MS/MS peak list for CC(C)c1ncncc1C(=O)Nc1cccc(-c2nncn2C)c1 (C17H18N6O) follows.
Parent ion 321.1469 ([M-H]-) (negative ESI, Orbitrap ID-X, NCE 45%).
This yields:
DOMINANT (over 30%)	55.0298 / 93.0456 / 199.0624 [C10H7N4O-]
INTERMEDIATE (5 to 30%)	41.9982 [CNO-] / 121.0769 [C7H9N2-]
